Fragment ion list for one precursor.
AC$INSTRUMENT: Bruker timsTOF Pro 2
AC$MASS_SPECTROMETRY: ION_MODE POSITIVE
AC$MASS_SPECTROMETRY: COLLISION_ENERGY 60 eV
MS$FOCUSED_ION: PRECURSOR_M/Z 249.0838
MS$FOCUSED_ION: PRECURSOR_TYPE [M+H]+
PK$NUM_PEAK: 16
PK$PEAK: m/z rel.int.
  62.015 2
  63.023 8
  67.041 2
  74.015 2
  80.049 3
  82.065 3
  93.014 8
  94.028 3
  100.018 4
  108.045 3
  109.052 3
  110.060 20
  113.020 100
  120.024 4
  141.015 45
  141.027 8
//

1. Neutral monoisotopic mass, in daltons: 248.0761
2. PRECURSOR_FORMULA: C13H11F2N2O+
3. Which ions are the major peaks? 141.015 C7H3F2O+; 113.020 C6H3F2+; 63.023 C5H3+
4. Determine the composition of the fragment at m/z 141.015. C7H3F2O+
5. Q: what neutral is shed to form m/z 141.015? C6H8N2
6. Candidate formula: C13H10F2N2O
7. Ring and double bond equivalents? 9
8. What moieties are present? amide, benzene ring, pyridine, aryl fluoride
9. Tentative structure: Cc1cnccc1NC(=O)c1c(F)cccc1F
